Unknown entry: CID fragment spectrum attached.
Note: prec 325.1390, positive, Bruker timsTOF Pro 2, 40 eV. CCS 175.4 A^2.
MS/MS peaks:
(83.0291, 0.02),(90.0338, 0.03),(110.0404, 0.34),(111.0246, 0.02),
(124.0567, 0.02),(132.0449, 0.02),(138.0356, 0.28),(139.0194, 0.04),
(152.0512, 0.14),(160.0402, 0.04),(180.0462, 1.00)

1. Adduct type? [M+H]+
2. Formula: C16H21FN2O2S
3. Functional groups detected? amide; thioether; benzene ring; aryl fluoride
4. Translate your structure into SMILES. CC(=O)Nc1cc(C(=O)N2CCSC(C(C)C)C2)ccc1F
5. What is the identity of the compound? N-{2-fluoro-5-[2-(propan-2-yl)thiomorpholine-4-carbonyl]phenyl}acetamide
